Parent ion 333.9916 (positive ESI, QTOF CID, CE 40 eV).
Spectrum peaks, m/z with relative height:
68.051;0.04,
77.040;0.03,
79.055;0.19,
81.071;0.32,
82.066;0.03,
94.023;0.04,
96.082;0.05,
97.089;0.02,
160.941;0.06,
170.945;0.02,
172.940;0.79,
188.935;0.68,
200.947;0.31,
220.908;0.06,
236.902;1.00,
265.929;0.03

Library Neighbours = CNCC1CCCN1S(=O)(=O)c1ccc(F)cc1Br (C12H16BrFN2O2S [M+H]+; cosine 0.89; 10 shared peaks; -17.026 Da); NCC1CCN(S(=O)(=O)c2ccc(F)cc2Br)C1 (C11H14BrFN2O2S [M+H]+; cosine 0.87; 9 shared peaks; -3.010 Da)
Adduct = [M+H]+
Formula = C12H13BrFNO2S
Fragments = 236.902 C6H3BrFO2S+; 220.908 C6H3BrFOS+; 172.940 C6H3BrF+; 96.082 C6H10N+; 81.071 C6H9+
Smiles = O=S(=O)(c1c(F)cccc1Br)N1CC2CCC1C2
Name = 2-(2-bromo-6-fluorobenzenesulfonyl)-2-azabicyclo[2.2.1]heptane
